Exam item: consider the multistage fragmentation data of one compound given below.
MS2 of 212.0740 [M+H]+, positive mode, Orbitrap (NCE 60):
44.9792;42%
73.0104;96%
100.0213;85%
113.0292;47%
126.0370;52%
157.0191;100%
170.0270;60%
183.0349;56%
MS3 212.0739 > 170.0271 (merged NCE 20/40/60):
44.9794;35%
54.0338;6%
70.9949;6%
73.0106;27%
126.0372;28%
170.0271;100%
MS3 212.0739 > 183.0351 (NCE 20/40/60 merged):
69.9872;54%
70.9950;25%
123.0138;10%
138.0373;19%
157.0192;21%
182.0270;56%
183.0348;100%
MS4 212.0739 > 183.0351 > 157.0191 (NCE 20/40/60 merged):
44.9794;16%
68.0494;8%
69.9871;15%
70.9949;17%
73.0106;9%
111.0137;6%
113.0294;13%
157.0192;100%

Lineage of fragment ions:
C10H14NO2S+ -(C3H6)-> C7H8NO2S+
C10H14NO2S+ -(C2H5)-> C8H9NO2S+ -(C2H2)-> C6H7NO2S+
Q: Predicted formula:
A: C10H13NO2S
Q: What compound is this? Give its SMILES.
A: n1c(C2CCCC2)sc(C(=O)O)c1C
